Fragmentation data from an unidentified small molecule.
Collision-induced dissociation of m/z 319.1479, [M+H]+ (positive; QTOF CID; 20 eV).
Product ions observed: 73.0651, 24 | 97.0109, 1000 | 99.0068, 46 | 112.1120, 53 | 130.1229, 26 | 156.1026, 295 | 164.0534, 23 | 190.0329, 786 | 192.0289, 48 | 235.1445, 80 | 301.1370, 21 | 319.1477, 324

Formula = C17H22N2O2S
Smiles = CC1CN(C(=O)c2cccn2Cc2cccs2)CC(C)(C)O1
Name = 2,2,6-trimethyl-4-{1-[(thiophen-2-yl)methyl]-1H-pyrrole-2-carbonyl}morpholine
